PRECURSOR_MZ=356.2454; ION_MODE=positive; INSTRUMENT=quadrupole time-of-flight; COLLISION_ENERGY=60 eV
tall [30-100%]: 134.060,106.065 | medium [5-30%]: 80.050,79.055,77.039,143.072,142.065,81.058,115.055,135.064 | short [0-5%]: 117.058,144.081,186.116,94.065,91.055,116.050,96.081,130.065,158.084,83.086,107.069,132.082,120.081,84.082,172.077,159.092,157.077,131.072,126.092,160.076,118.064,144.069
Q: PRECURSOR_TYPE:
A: [M+H]+
Q: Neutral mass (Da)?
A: 355.2372
Q: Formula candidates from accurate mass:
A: C12H31ClFN9 (+1.8 ppm), C20H29N5O (+2.6 ppm), C19H34ClN3O (-2.6 ppm), C16H34FNO6 (+3.1 ppm), C14H34ClN5O3 (+8.7 ppm); 17 CHNOPSFCl formulas within 10 ppm
Q: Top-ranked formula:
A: C20H29N5O
Q: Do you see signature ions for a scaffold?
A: 77.039 = phenyl
Q: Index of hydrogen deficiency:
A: 9
Q: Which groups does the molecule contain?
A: amide; aniline nitrogen; benzene ring; piperidine
Q: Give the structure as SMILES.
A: Cc1cc(C(=O)N2CCC(C)CC2)ccc1NCc1cn(C(C)C)nn1
